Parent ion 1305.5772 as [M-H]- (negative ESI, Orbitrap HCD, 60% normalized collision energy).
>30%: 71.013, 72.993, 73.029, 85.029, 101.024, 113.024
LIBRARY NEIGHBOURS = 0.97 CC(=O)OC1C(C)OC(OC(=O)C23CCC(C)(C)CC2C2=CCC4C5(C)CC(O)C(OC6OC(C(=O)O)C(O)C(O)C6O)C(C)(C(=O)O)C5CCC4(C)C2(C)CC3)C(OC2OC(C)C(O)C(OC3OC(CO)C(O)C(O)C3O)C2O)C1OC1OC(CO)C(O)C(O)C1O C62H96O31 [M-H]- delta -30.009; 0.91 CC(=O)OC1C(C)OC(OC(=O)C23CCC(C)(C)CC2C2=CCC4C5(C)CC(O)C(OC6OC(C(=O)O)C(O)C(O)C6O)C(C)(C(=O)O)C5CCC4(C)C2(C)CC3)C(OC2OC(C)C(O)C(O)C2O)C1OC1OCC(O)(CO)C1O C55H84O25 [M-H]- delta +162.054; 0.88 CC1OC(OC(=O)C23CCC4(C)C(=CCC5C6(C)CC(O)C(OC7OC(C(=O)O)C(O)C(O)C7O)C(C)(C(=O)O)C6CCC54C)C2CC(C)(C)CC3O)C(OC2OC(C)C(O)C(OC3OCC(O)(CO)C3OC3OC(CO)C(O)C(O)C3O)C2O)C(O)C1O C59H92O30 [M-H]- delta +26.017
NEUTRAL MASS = 1306.5830
FORMULA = C61H94O30
CLASS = Lipids and lipid-like molecules > Prenol lipids > Terpene glycosides
NAME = Herniariasaponin 7
SMILES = CC(=O)OC1C(C)OC(OC(=O)C23CCC(C)(C)CC2C2=CCC4C5(C)CC(O)C(OC6OC(C(=O)O)C(O)C(O)C6O)C(C)(C(=O)O)C5CCC4(C)C2(C)CC3)C(OC2OC(C)C(O)C(OC3OC(CO)C(O)C(O)C3O)C2O)C1OC1OCC(O)(CO)C1O
